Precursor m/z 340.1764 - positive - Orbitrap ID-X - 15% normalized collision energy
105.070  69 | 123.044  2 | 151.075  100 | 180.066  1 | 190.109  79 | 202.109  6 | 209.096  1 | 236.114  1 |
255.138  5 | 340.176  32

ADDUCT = [M+H]+
CANDIDATE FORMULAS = C18H29NOS2 (+0.2 ppm), C18H21N5O2 (-1.2 ppm), C10H23ClFN9O (-2.0 ppm), C12H27Cl2N7 (-4.1 ppm); 17 CHNOPSFCl formulas within 5 ppm
FORMULA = C18H21N5O2
SMILES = CCOc1cccc(CNc2nn[nH]n2)c1OCc1ccc(C)cc1
